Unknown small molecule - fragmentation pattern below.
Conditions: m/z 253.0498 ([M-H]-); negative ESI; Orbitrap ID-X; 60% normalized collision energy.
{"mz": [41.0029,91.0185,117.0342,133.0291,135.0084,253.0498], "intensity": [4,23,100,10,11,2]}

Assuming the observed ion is [M-H]-, M is 253.0498 + 1.0073 = 254.0571 Da.
16 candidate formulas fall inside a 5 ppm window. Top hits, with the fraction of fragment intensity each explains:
C10H11ClN4O2 +0.1 ppm, 100%
C9H11N4O3P +0.8 ppm, 100%
C8H7FN6O3 +2.8 ppm, 100%
C15H10O4 -3.3 ppm, 100%
Coverage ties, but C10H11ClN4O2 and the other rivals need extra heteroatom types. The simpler C15H10O4 is right (-3.3 ppm; RDBE 11).
Fragment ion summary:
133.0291 C8H5O2-, loss of C7H4O2
117.0342 C8H5O-, loss of C7H4O3
91.0185 C6H3O-, loss of C9H6O3
Fragment-to-structure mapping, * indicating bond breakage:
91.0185 *c1ccc(O)cc1
Conclusion: 4',5-Dihydroxyflavone, C15H10O4, O=c1cc(-c2ccc(O)cc2)oc2cccc(O)c12.
